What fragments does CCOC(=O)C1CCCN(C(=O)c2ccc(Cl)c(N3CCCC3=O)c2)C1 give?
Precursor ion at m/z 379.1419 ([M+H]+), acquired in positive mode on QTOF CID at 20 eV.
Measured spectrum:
s over 30%:
222.0322 [C11H9ClNO2+], 333.1005 [C17H18ClN2O3+], 379.1429 [C19H24ClN2O4+]
w up to 5%:
305.1055 [C16H18ClN2O2+]
Ion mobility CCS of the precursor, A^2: 189.5
